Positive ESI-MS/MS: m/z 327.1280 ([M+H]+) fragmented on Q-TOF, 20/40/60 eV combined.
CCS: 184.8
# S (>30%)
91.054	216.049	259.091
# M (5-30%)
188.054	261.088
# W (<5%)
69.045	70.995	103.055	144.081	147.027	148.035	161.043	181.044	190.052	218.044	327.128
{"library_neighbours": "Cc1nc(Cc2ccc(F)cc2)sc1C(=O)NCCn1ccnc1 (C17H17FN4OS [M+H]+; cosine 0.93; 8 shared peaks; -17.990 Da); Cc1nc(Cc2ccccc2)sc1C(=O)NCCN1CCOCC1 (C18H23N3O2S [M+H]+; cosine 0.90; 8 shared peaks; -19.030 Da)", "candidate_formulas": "C12H22O10 (-1.8 ppm), C17H18N4OS (+1.8 ppm), C8H17F2N8O2P (+8.3 ppm); 54 CHNOPSFCl formulas within 10 ppm", "formula": "C17H18N4OS", "fragments": "259.091 C14H15N2OS+, 216.049 C12H10NOS+, 188.054 C11H10NS+, 91.054 C7H7+", "name": "2-benzyl-N-[2-(1H-imidazol-1-yl)ethyl]-4-methyl-1,3-thiazole-5-carboxamide", "smiles": "Cc1nc(Cc2ccccc2)sc1C(=O)NCCn1ccnc1"}
